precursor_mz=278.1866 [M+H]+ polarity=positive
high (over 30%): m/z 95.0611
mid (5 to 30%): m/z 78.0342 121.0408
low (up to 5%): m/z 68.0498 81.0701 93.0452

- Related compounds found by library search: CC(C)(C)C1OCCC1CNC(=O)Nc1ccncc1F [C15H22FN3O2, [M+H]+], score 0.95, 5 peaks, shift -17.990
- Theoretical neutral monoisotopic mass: 277.1790
- Empirical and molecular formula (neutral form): C15H23N3O2
- Main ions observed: 121.0408 C6H5N2O+, 95.0611 C5H7N2+, 78.0342 C5H4N+
- Name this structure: 1-(2-cyclohexyl-1-hydroxypropan-2-yl)-3-(pyridin-4-yl)urea
- Can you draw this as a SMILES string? CC(CO)(NC(=O)Nc1ccncc1)C1CCCCC1
- Instrument: Bruker timsTOF Pro 2
- Energy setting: 60 eV
- Collision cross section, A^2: 170.0
